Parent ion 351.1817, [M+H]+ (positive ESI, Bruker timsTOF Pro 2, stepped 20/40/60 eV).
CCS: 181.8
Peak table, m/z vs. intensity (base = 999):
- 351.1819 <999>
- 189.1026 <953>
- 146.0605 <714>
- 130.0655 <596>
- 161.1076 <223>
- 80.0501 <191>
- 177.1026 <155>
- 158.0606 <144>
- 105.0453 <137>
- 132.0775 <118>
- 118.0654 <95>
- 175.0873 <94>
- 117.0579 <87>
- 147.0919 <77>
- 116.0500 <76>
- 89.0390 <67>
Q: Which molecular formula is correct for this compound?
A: C20H22N4O2
Q: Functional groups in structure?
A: lactam; methoxy; secondary amine; nitrile; benzene ring; pyridine
Q: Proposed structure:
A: COc1cc(CNCC2CC(=O)N(C)C2c2ccncc2)ccc1C#N
